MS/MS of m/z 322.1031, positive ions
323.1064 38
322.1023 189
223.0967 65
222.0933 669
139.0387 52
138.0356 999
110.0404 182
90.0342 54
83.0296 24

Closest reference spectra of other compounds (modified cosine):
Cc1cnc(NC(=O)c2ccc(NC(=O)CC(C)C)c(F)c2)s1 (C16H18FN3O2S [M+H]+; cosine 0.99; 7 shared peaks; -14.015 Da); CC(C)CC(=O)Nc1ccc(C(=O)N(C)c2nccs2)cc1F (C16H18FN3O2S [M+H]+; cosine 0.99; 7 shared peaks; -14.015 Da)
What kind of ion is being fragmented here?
[M+H]+
Neutral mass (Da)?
321.0947
Neutral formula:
C15H16FN3O2S
Elemental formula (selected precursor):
C15H17FN3O2S+
MS2 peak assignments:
222.0933 C12H13FNO2+; 138.0356 C7H5FNO+; 110.0404 C6H5FN+; 90.0342 C6H4N+
What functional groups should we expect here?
amide; benzene ring; thiazole; aryl fluoride
Write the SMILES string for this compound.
N(C(=O)CC(C)C)c1ccc(C(=O)Nc2nccs2)cc1F
Which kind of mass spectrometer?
Bruker timsTOF Pro 2
CE:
stepped 20/40/60 eV
Collision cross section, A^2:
183.3
